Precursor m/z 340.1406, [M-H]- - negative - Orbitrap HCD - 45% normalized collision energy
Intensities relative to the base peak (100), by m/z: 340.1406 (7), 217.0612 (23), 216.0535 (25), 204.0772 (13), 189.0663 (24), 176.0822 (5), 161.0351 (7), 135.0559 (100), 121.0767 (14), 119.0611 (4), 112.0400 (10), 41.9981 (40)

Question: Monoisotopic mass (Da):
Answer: 341.1488
Question: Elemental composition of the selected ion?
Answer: C17H18N5O3-
Question: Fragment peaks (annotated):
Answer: 217.0612 C11H9N2O3-, 204.0772 C10H10N3O2-, 189.0663 C10H9N2O2-, 161.0351 C8H5N2O2-, 135.0559 C7H7N2O-, 121.0767 C7H9N2-, 112.0400 C5H6NO2-, 41.9981 CNO-
Question: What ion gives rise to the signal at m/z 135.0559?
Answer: C7H7N2O-
Question: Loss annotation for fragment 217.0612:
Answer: C6H9N3
Question: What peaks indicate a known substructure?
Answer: 41.9981 = cyanate
Question: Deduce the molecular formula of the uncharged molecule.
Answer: C17H19N5O3
Question: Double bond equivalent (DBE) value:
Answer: 11
Question: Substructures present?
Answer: amide; lactam; benzene ring; pyrazole
Question: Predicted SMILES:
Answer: CN1C(=O)CC(C(=O)Nc2cccc(C(N)=O)c2)C1c1ccnn1C
